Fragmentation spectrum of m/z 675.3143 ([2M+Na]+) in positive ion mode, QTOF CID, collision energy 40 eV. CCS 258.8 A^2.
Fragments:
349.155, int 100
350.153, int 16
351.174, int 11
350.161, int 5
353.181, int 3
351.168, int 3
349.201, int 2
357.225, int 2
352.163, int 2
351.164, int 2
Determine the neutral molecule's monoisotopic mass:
326.1630
Which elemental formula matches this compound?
C19H22N2O3
